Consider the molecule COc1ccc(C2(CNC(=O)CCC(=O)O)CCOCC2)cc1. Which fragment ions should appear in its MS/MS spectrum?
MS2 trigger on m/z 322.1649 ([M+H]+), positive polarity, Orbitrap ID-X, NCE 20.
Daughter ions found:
| m/z | rel. int. | ion |
|---|---|---|
| 322.1644 | 59 | C17H24NO5+ |
| 304.1541 | 43 | C17H22NO4+ |
| 214.1073 | 51 | C10H16NO4+ |
| 205.1221 | 67 | C13H17O2+ |
| 196.0966 | 11 | C10H14NO3+ |
| 187.1116 | 100 | C13H15O+ |
| 184.0966 | 16 | C9H14NO3+ |
| 175.1117 | 5 | C12H15O+ |
| 166.0860 | 4 | C9H12NO2+ |
| 161.0959 | 16 | C11H13O+ |
| 159.0802 | 72 | C11H11O+ |
| 121.0647 | 7 | C8H9O+ |
| 118.0497 | 36 | C4H8NO3+ |
| 114.0911 | 10 | C6H12NO+ |
| 100.0391 | 83 | C4H6NO2+ |
| 97.0646 | 28 | C6H9O+ |
| 84.0806 | 4 | C5H10N+ |
